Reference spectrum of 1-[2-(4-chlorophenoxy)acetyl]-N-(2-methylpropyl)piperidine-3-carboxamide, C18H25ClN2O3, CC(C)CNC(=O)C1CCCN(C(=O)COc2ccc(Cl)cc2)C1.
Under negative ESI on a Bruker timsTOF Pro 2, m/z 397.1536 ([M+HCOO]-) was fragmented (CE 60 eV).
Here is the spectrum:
• 111.0028 / 70
• 114.0931 / 169
• 126.9964 / 1000
• 183.1484 / 53
CCS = 196.4
